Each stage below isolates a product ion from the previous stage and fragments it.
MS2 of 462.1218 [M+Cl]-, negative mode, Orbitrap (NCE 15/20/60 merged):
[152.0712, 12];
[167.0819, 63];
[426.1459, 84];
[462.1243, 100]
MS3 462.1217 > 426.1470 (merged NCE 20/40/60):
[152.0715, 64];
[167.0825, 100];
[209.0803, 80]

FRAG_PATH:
C20H21ClF4N3O3- -(ClH)-> C20H20F4N3O3-
1. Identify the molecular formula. C20H21F4N3O3
2. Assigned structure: O=C(NCC1(c2cc(F)cc(C(F)(F)F)c2)CC1)Nc1cc(C2CCOCC2)on1
3. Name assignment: 3-({1-[3-fluoro-5-(trifluoromethyl)phenyl]cyclopropyl}methyl)-1-[5-(oxan-4-yl)-1,2-oxazol-3-yl]urea
